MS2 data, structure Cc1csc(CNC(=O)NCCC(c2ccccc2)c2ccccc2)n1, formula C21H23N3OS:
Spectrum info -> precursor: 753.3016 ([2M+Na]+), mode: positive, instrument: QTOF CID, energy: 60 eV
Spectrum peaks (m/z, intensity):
mz_array = [151.030, 177.009, 234.125, 388.146]
intensity_array = [3, 6, 13, 100]
ion = ["C5H8N2NaS+", "C6H6N2NaOS+", "C15H17NNa+", "C21H23N3NaOS+"]
CCS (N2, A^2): 266.6
